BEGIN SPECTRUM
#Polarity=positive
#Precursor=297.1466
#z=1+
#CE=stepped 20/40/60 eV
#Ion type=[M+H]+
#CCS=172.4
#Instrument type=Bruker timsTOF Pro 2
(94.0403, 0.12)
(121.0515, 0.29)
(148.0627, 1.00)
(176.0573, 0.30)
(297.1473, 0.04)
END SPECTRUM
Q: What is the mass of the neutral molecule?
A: 296.1386
Q: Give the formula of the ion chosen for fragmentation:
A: C15H17N6O+
Q: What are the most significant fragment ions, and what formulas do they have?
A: 176.0573 C7H6N5O+, 148.0627 C6H6N5+, 121.0515 C5H5N4+
Q: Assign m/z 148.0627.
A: C6H6N5+
Q: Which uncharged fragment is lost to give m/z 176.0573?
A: C8H11N
Q: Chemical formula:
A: C15H16N6O
Q: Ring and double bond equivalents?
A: 11
Q: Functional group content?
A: amide, benzene ring
Q: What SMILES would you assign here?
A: CCc1ccccc1NC(=O)CNc1nccn2cnnc12
